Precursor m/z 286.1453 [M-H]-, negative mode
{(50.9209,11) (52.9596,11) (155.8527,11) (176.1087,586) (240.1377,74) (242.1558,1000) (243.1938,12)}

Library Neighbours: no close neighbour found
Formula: C17H21NO3
Fragments: 242.1558 C16H20NO-, 176.1087 C11H14NO-
Smiles: CC12CN(C(=O)C3(C(=O)O)CC=CC3)CC1C1C=CC2C1
Instrument: Bruker timsTOF Pro 2
Collision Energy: 20 eV
Ccs: 241.8
